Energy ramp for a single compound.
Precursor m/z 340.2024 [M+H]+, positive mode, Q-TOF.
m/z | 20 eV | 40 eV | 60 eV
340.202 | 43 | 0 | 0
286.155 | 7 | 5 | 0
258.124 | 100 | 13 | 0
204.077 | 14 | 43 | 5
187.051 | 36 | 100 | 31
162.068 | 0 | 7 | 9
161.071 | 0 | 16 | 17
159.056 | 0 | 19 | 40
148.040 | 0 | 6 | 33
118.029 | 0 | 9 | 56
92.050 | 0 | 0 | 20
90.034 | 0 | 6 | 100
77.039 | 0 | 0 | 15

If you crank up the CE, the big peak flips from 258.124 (C14H16N3O2+) to 90.034 (C6H4N+).
{"formula": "C20H25N3O2", "smiles": "C1(N(CC2CC2)C(=O)c2cccc(-c3nnc(C)o3)c2)CCCCC1"}
